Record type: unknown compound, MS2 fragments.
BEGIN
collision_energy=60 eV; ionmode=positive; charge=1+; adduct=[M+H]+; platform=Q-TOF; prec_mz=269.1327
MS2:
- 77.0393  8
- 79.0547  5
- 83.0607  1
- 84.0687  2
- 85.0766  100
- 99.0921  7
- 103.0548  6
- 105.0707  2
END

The [M+H]+ assignment implies a neutral mass of 269.1327 - 1.0073 = 268.1254 Da.
Neutral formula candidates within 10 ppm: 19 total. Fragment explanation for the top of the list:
C8H15F3N6O -1.9 ppm, 96%
C11H14F2N6 +2.3 ppm, 100%
C13H20N2O2S +3.3 ppm, 100%
C10H18F2N2O4 +7.3 ppm, 92%
Tie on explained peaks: C13H20N2O2S vs C11H14F2N6. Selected C13H20N2O2S at +3.3 ppm, RDBE 5.
Assign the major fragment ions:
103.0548 C8H7+, loss of C5H14N2O2S
99.0921 C5H11N2+, loss of C8H10O2S
85.0766 C4H9N2+, loss of C9H12O2S
79.0547 C6H7+, loss of C7H14N2O2S
77.0393 C6H5+, loss of C7H16N2O2S; phenyl
Product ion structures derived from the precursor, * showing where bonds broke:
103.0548 *c1ccc(CC)cc1
99.0921 *N1CCNC(C)C1
85.0766 *C1CN(*)CCN1
79.0547 *c1ccc(*)cc1
Output: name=1-(4-ethylbenzenesulfonyl)-3-methylpiperazine; formula=C13H20N2O2S; smiles=CCc1ccc(S(=O)(=O)N2CCNC(C)C2)cc1
